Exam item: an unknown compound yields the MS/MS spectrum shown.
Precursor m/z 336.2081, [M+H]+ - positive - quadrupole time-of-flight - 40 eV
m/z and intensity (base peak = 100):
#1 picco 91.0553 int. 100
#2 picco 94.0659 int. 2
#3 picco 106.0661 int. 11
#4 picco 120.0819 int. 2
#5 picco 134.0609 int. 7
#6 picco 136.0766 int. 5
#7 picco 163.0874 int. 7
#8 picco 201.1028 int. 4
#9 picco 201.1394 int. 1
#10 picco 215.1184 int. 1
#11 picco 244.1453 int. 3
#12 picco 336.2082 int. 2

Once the [M+H]+ adduct is accounted for, M = 336.2081 - 1.0073 = 335.2008 Da.
18 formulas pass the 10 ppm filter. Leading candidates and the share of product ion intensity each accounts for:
C18H26FN3O2 -0.2 ppm, 100%
C19H30NO2P -1.8 ppm, 91%
C21H25N3O +3.2 ppm, 100%
C18H29N3OS -6.9 ppm, 100%
Coverage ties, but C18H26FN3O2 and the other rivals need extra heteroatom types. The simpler C21H25N3O is right (+3.2 ppm; RDBE 11).
Can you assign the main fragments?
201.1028 C12H13N2O+, loss of C9H13N
163.0874 C9H11N2O+, loss of C12H15N
136.0766 C8H10NO+, loss of C13H16N2
134.0609 C8H8NO+, loss of C13H18N2
106.0661 C7H8N+, loss of C14H18N2O
91.0553 C7H7+, loss of C14H19N3O; benzyl/tropylium
Which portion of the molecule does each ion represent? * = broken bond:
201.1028 *C1CN(C(=O)c2cc(CC)ccn2)CC1*
136.0766 *C(=O)c1cc(CC)ccn1
134.0609 *C(=O)c1cc(CC)ccn1
106.0661 *c1cc(CC)ccn1
Spectrum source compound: CCc1ccnc(C(=O)N2CC3CN(Cc4ccccc4)CC3C2)c1, C21H25N3O.
